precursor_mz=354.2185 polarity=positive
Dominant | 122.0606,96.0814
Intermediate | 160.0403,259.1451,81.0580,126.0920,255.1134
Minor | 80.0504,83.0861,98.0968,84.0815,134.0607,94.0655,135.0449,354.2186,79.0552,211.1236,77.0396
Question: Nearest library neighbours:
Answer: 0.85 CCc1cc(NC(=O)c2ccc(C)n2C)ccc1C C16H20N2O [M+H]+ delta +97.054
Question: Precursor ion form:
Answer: [M+H]+
Question: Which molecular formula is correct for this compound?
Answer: C21H27N3O2
Question: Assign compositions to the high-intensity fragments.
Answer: 259.1451 C15H19N2O2+; 160.0403 C9H6NO2+; 122.0606 C7H8NO+; 96.0814 C6H10N+; 81.0580 C5H7N+
Question: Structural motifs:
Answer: amide; benzene ring; piperidine
Question: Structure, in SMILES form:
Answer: Cc1cc(C(=O)N2CCCC(C)C2)ccc1NC(=O)c1ccc(C)n1C
Question: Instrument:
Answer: Bruker timsTOF Pro 2
Question: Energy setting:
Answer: 40 eV
Question: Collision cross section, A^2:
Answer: 196.8
